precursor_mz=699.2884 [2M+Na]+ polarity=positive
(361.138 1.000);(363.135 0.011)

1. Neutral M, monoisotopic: 338.1491
2. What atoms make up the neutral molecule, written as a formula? C17H18N6O2
3. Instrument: Bruker timsTOF Pro 2
4. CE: 40 eV
5. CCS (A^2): 247.3
